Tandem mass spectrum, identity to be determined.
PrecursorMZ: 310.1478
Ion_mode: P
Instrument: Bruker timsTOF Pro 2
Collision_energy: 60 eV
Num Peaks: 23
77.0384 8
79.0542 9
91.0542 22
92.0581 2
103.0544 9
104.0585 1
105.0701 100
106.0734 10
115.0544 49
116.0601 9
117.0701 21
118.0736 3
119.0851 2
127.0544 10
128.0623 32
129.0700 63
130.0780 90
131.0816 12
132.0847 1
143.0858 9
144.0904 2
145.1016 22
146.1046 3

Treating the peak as [M+H]+ leaves a neutral of 310.1478 - 1.0073 = 309.1405 Da.
Note: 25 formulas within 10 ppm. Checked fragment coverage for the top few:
C16H21ClFN3 -0.9 ppm, 91%
C14H17F2N5O +1.3 ppm, 91%
C16H23NO3S +2.1 ppm, 91%
C17H16FN5 +5.0 ppm, 91%
Fragments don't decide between C16H23NO3S and C17H16FN5 here. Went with C16H23NO3S (+2.1 ppm, RDBE 6).
Which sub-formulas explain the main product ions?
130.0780 C10H10+, loss of C6H14NO3S
129.0700 C10H9+, loss of C6H15NO3S
128.0623 C10H8+, loss of C6H16NO3S
115.0544 C9H7+, loss of C7H17NO3S
105.0701 C8H9+, loss of C8H15NO3S
The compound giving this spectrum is 1-(3,5-dimethylphenyl)-N-(3-methanesulfonylpropyl)cyclopropane-1-carboxamide, C16H23NO3S, SMILES Cc1cc(C)cc(C2(C(=O)NCCCS(C)(=O)=O)CC2)c1.
